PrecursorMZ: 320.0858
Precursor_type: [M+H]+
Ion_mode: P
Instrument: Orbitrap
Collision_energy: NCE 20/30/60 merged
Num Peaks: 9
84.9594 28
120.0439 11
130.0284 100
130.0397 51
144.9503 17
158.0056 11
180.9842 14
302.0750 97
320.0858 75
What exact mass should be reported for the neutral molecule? 319.0779. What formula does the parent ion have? C18H14N3OS+. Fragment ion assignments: 302.0750 C18H12N3S+; 158.0056 C9H4NS+; 130.0284 C8H4NO+; 120.0439 C7H6NO+. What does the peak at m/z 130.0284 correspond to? C8H4NO+. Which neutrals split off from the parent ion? H2O (water) to 302.0750. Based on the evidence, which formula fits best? C18H13N3OS. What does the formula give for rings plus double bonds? 14. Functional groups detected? amide, nitrile, benzene ring, thiazole. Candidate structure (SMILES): Cc1nc(-c2ccccc2NC(=O)c2cccc(C#N)c2)cs1.
